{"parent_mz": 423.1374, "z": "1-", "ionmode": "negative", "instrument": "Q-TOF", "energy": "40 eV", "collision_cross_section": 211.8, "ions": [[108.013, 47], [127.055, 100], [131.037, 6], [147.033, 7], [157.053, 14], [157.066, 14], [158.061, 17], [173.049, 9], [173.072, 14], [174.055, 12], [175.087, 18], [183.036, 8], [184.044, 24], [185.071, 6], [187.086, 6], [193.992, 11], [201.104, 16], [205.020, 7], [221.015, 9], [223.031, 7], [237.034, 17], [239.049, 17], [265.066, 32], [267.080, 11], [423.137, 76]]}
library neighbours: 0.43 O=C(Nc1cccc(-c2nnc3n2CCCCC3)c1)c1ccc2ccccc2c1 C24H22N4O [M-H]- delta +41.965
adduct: [M-H]-
formula: C23H24N2O4S
precursor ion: C23H23N2O4S-
fragments: 237.034 C10H9N2O3S-, 184.044 C8H10NO2S-, 158.061 C10H8NO-, 127.055 C10H7-, 108.013 C2H6NO2S-
smiles: CCNS(=O)(=O)c1cccc(C(=O)N2CC(OCc3cccc4ccccc34)C2)c1
